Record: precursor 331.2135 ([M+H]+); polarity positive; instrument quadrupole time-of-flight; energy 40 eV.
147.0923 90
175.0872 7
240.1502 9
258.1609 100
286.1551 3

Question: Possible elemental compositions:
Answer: C9H28FN8O2P (+1.6 ppm), C18H26N4O2 (+2.0 ppm), C12H28F2N4O4 (-5.0 ppm), C11H23FN10O (+6.6 ppm); 19 CHNOPSFCl formulas within 10 ppm
Question: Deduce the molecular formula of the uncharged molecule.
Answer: C18H26N4O2
Question: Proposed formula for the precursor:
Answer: C18H27N4O2+
Question: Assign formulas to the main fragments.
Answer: 258.1609 C15H20N3O+, 240.1502 C15H18N3+, 147.0923 C9H11N2+
Question: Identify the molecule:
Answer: N-[1-(ethylcarbamoyl)cyclopentyl]-4-(pyrrolidin-1-yl)pyridine-2-carboxamide
Question: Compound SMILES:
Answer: CCNC(=O)C1(NC(=O)c2cc(N3CCCC3)ccn2)CCCC1
